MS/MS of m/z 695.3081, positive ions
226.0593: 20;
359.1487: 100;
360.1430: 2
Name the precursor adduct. [2M+Na]+. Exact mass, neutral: 336.1586. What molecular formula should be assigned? C19H20N4O2. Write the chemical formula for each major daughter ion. 359.1487 C19H20N4NaO2+, 226.0593 C10H9N3NaO2+. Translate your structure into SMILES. N#CCCCOc1cccnc1NC(=O)N1CCc2ccccc2C1. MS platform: Bruker timsTOF Pro 2. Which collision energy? 40 eV. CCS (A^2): 263.3.
